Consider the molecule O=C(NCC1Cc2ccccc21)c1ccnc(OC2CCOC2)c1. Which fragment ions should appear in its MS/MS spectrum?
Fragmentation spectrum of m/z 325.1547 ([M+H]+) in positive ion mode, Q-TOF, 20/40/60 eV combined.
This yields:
  (94.0298 10%)
  (95.0376 12%)
  (117.0704 9%)
  (122.0252 25%)
  (210.0927 7%)
  (255.1141 100%)
  (325.1551 28%)
CCS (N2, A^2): 181.4
